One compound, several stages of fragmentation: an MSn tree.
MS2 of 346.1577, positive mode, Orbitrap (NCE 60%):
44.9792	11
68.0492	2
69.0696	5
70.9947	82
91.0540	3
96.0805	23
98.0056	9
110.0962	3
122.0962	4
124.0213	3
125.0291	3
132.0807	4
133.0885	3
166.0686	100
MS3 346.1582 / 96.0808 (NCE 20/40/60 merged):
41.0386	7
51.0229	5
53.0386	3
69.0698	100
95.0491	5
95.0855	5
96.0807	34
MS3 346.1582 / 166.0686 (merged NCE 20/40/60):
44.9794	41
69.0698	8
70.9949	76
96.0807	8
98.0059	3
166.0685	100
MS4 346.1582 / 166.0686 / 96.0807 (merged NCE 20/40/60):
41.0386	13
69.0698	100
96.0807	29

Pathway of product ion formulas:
C18H24N3O2S+, minus C12H14N2O2S gives C6H10N+
C18H24N3O2S+, minus C9H12N2O2 gives C9H12NS+, minus C3H2S gives C6H10N+
ADDUCT	[M+H]+
FORMULA	C18H23N3O2S
SMILES	O=C1NC(C2CC2)(C2CC2)C(=O)N1Cc1csc(C2CCCC2)n1
